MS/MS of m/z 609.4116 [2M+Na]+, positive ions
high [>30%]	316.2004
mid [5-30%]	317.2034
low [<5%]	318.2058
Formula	C16H27N3O2
Fragments	316.2004 C16H27N3NaO2+
Instrument	Bruker timsTOF Pro 2
Collision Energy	40 eV
Ccs	257.6
